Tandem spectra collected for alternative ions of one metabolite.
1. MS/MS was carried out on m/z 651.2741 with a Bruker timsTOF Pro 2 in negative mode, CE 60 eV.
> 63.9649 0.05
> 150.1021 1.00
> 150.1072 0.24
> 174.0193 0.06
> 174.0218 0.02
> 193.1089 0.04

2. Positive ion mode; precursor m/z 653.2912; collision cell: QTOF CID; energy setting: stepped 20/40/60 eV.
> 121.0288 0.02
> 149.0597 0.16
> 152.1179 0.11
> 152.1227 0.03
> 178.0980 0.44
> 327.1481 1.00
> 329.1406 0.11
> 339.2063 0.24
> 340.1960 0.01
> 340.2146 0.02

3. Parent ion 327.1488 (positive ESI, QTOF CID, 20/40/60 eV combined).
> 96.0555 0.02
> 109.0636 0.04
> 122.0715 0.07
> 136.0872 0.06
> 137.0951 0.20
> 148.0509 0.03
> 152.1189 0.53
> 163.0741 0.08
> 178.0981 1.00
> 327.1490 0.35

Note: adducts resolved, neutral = 326.1407 from 651.2741 as [2M-H]-; 326.1420 from 653.2912 as [2M+H]+; 326.1415 from 327.1488 as [M+H]+.
Empirical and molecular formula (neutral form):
C14H22N4O3S
Major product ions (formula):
from the [2M+H]+ precursor, 327.1481 C14H23N4O3S+, 178.0980 C9H12N3O+, 152.1179 C8H14N3+
What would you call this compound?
1-(6-tert-butylpyridazin-3-yl)-3-(3-methyl-1,1-dioxo-1lambda6-thiolan-3-yl)urea
SMILES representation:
CC1(NC(=O)Nc2ccc(C(C)(C)C)nn2)CCS(=O)(=O)C1
